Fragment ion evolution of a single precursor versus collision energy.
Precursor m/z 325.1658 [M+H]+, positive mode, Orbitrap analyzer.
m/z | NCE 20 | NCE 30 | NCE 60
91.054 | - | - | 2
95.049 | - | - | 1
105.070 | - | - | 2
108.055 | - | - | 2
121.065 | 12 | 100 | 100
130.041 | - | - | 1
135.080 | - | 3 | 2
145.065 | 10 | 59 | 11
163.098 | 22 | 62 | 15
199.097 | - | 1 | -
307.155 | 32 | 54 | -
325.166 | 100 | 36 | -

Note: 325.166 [C18H21N4O2+] is the top peak at low CE, replaced by 121.065 [C8H9O+] once the energy is high.
{"fragments": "307.155 C18H19N4O+, 163.098 C8H11N4+, 145.065 C10H9O+, 121.065 C8H9O+", "formula": "C18H20N4O2", "name": "N-{2-ETHYL-[1,2,4]TRIAZOLO[1,5-A]PYRIDIN-8-YL}-3-(4-METHOXYPHENYL)PROPANAMIDE", "smiles": "CCc1nc2c(NC(=O)CCc3ccc(OC)cc3)cccn2n1"}
